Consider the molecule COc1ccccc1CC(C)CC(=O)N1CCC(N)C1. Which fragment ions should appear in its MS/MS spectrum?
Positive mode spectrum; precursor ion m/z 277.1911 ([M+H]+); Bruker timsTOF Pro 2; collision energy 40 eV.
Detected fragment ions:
> 87.091 / 54 [C4H11N2+]
> 116.058 / 100
> 158.072 / 59 [C11H10O+]
> 205.055 / 13
